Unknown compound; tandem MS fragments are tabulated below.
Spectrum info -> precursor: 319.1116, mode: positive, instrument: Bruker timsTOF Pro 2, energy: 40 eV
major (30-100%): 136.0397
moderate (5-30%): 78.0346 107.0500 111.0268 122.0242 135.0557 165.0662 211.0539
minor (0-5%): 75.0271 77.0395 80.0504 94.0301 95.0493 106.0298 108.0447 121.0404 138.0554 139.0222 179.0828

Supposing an [M+H]+ ion, M works out to 319.1116 - 1.0073 = 318.1043 Da.
Formula: C16H18N2O3S, +1.6 ppm, RDBE 9 (one of 64 candidates at 10 ppm).
Candidate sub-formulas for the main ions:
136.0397 C7H6NO2+, loss of C9H13NOS
135.0557 C7H7N2O+, loss of C9H12O2S
122.0242 C6H4NO2+, loss of C10H15NOS
111.0268 C6H7S+, loss of C10H12N2O3
78.0346 C5H4N+, loss of C11H15NO3S
Verdict: c1(C2CSCCN2C(=O)c2cccnc2OC)ccc(C)o1 (formula C16H18N2O3S).
